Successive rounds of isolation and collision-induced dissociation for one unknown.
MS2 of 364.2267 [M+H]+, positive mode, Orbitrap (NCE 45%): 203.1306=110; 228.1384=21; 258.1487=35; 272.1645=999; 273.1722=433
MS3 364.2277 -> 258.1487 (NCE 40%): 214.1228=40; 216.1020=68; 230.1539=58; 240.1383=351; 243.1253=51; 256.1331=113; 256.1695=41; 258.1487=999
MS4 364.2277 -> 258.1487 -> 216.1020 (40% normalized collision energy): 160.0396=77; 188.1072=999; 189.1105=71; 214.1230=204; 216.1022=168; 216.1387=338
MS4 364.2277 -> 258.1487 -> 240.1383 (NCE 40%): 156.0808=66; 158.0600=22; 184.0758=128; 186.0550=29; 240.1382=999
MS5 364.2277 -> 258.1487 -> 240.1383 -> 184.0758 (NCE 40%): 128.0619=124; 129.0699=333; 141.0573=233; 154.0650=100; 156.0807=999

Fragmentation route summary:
C24H30NO2+ -(C8H10)-> C16H20NO2+ -(C3H6)-> C13H14NO2+
C24H30NO2+ -(C8H10)-> C16H20NO2+ -(H2O)-> C16H18NO+ -(C4H8)-> C12H10NO+
1. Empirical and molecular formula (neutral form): C24H29NO2
2. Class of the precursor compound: Organoheterocyclic compounds > Quinolines and derivatives > Benzoquinolines
3. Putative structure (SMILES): CC1(C)CC(=O)C2=C(C1)NC1=C(C(=O)CC(C)(C)C1)C2Cc1ccccc1
4. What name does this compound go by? 9-Benzyl-3,3,6,6-tetramethyl-3,4,6,7,9,10-hexahydro-1,8(2H,5H)-acridinedione
